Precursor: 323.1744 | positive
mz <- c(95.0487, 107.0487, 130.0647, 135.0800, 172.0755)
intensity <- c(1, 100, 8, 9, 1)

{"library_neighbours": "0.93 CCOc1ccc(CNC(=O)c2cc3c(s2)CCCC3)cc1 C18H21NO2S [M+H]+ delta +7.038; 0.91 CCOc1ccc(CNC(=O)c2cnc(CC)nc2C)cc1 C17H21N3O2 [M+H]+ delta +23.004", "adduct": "[M+H]+", "candidate_formulas": "C15H22F4N2O (+0.9 ppm), C12H26N4O4S (-1.1 ppm), C20H22N2O2 (-3.1 ppm), C13H27FN4S2 (+3.1 ppm), C12H24ClFN6O (-4.0 ppm); 14 CHNOPSFCl formulas within 5 ppm", "formula": "C20H22N2O2", "fragments": "135.0800 C9H11O+; 130.0647 C9H8N+; 107.0487 C7H7O+", "smiles": "CCOc1ccc(CNC(=O)CCc2cccc3[nH]ccc23)cc1", "name": "N-[(4-ETHOXYPHENYL)METHYL]-3-(1H-INDOL-4-YL)PROPANAMIDE", "instrument": "Orbitrap ID-X", "collision_energy": "NCE 60"}
